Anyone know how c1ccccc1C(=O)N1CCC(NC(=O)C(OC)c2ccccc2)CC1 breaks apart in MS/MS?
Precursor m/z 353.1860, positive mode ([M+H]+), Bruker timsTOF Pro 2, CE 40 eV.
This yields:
77.0385   15 = C6H5+
82.0652   3 = C5H8N+
91.0544   10 = C7H7+
105.0338   100 = C7H5O+
121.0651   6 = C8H9O+
146.0969   14 = C10H12N+
188.1071   7 = C12H14NO+
